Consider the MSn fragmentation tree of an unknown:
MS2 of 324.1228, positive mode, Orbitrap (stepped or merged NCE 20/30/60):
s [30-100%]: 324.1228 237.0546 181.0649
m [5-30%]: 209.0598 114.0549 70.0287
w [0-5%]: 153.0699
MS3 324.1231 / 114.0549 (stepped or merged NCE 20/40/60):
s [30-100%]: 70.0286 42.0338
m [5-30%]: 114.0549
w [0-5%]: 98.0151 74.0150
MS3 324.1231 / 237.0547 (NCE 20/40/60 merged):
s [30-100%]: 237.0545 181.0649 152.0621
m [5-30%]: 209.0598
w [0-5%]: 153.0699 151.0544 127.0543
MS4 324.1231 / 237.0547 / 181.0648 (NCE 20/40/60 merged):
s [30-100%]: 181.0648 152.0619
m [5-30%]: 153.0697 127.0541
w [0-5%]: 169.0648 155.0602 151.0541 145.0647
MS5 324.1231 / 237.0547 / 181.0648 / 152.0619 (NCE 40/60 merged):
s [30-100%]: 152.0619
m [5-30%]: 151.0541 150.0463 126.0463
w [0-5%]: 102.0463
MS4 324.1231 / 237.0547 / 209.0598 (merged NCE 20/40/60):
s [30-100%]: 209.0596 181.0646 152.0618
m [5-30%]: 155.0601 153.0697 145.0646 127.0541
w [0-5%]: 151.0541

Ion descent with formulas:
C19H18NO4+, minus C14H10O2 gives C5H8NO2+
C19H18NO4+, minus C4H9NO gives C15H9O3+, minus C2O2 gives C13H9O+, minus CHO gives C12H8+
C19H18NO4+, minus C4H9NO gives C15H9O3+, minus CO gives C14H9O2+
1. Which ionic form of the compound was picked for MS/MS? [M+H]+
2. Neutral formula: C19H17NO4
3. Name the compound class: Phenylpropanoids and polyketides > 2-arylbenzofuran flavonoids
4. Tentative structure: O=C(c1c(-c2ccccc2)oc2ccc(O)cc12)N1CCOCC1
